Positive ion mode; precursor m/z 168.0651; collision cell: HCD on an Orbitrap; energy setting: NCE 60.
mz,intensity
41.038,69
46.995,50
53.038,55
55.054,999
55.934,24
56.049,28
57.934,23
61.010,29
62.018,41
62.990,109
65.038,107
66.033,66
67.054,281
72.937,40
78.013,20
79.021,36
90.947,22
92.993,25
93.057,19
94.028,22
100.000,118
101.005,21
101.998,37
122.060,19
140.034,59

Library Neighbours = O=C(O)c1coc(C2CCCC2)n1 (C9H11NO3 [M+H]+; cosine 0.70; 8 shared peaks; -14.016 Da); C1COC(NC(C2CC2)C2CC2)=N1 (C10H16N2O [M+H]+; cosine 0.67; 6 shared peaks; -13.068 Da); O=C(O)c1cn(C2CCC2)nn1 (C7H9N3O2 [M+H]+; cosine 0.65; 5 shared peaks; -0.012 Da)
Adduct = [M+H]+
Formula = C8H9NO3
Precursor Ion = C8H10NO3+
Fragments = 140.034 C6H6NO3+; 66.033 C4H4N+; 55.054 C4H7+; 53.038 C4H5+; 41.038 C3H5+
Smiles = O=C(O)c1coc(C2CCC2)n1
